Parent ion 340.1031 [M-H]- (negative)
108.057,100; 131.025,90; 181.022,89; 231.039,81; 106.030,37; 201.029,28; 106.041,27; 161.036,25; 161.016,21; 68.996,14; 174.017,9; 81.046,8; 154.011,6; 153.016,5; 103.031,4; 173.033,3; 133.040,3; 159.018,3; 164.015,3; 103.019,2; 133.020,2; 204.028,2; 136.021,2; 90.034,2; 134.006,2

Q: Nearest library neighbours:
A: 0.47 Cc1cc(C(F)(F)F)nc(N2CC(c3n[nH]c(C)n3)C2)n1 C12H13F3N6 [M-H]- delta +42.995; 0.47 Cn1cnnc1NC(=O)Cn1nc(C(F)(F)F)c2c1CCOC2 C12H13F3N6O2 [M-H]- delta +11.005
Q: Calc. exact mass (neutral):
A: 341.1100
Q: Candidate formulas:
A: C16H18ClF2N3O (-0.8 ppm), C14H14F3N5O2 (+1.2 ppm), C8H20Cl2F3N7 (-1.6 ppm), C17H21F2NS2 (+5.9 ppm), C12H16FN7O2S (+9.8 ppm); 67 CHNOPSFCl formulas within 10 ppm
Q: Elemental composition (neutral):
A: C14H14F3N5O2
Q: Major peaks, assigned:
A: 231.039 C9H6F3N2O2-; 181.022 C8H3F2N2O-; 131.025 C7H3N2O-; 108.057 C5H6N3-; 106.030 C6H4NO-
Q: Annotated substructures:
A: amide, pyrazole, trifluoromethyl
Q: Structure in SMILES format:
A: O=C(Cn1nc(C(F)(F)F)c2c1CCOC2)N1CCn2nccc21
Q: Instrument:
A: Bruker timsTOF Pro 2
Q: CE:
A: 40 eV
Q: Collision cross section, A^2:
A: 176.2
